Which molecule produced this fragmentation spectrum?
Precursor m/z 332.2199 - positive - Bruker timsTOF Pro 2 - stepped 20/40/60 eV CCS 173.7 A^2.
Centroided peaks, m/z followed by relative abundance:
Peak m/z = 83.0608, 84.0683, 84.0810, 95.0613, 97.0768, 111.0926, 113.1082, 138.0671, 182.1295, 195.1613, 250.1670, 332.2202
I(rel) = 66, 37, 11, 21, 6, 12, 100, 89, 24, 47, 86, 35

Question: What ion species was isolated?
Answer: [M+H]+
Question: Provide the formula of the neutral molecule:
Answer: C16H25N7O
Question: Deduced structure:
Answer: CCN1CCN(C(=O)NCCn2cccn2)CC1c1nccn1C
Question: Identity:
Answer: 4-ethyl-3-(1-methyl-1H-imidazol-2-yl)-N-[2-(1H-pyrazol-1-yl)ethyl]piperazine-1-carboxamide
